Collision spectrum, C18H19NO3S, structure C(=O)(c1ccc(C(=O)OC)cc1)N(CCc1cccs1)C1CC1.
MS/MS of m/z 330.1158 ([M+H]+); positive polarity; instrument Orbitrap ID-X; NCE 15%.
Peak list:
|m/z (Th)|norm. int.|
|-----|-----|
|135.0440|100|
|151.0575|78|
|208.0791|69|
|330.1136|28|
